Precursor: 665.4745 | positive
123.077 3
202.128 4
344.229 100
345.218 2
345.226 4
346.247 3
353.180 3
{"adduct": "[2M+Na]+", "formula": "C18H31N3O2", "instrument": "Bruker timsTOF Pro 2", "collision_energy": "60 eV", "ccs": "272.9"}
